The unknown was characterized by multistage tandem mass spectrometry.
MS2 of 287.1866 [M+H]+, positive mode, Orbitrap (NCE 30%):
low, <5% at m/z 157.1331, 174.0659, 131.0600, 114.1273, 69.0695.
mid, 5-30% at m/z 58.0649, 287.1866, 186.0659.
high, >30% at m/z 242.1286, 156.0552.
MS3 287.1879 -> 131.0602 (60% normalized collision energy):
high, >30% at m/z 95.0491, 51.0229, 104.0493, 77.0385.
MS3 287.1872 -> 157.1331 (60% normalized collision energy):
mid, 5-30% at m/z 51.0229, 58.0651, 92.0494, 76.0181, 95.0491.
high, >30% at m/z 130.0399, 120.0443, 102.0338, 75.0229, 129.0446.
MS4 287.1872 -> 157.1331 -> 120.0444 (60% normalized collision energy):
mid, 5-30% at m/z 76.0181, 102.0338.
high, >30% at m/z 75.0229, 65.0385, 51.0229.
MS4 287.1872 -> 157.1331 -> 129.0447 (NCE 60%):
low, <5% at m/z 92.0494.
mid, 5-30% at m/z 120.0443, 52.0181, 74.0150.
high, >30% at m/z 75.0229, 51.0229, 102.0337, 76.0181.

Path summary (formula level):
C16H23N4O+ -(C8H16N2O)-> C8H7N2+
C16H23N4O+ -(C8H6N2)-> C8H17N2O+ -(CH11N)-> C7H6NO+
C16H23N4O+ -(C8H6N2)-> C8H17N2O+ -(H12O)-> C8H5N2+
formula	C16H22N4O
smiles	N(C)(C)CC(NC(=O)c1nncc2ccccc12)C(C)C
name	N-[1-(dimethylamino)-3-methylbutan-2-yl]phthalazine-1-carboxamide
